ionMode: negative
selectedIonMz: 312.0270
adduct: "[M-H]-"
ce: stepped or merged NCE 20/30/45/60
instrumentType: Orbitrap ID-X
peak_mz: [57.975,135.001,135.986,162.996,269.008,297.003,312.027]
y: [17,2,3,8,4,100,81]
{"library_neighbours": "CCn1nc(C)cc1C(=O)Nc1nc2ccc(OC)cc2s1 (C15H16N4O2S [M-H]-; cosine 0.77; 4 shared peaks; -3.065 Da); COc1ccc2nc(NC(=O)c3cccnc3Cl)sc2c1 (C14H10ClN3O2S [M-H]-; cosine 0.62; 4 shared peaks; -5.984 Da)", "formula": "C15H11N3OS2", "neutral_losses": "CH3 (a methyl radical) to 297.003", "class": "Benzothiazoles", "smiles": "COc1ccc2nc(Nc3nc4ccccc4s3)sc2c1"}
